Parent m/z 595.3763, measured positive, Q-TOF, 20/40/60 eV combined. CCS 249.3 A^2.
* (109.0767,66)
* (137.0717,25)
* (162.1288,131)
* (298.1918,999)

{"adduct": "[2M+H]+", "formula": "C18H23N3O", "rdbe": "9", "groups": "amide, benzene ring, pyrrolidine, pyrazole", "smiles": "Cc1n[nH]c(C)c1CC(=O)N1CCCC1Cc1ccccc1", "name": "1-(2-benzylpyrrolidin-1-yl)-2-(3,5-dimethyl-1H-pyrazol-4-yl)ethan-1-one"}
